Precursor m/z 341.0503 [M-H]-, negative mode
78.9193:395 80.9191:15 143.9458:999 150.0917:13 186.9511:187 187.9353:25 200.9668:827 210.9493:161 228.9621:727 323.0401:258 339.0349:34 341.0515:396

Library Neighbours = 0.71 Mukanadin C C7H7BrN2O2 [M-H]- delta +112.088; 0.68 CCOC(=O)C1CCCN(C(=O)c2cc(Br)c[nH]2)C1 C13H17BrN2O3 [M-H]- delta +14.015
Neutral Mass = 342.0579
Formula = C14H19BrN2O3
Fragments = 323.0401 C14H16BrN2O2-, 228.9621 C7H6BrN2O2-, 210.9493 C7H4BrN2O-, 200.9668 C6H6BrN2O-, 186.9511 C5H4BrN2O-, 143.9458 C4H3BrN-, 78.9193 Br-
Diagnostic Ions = 78.9193 = bromide
Name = 1-(4-bromo-1H-pyrrole-2-carbonyl)-5-(oxan-3-yl)pyrrolidin-3-ol
Smiles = O=C(c1cc(Br)c[nH]1)N1CC(O)CC1C1CCCOC1
Instrument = Bruker timsTOF Pro 2
Collision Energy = 40 eV
Ccs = 173.2
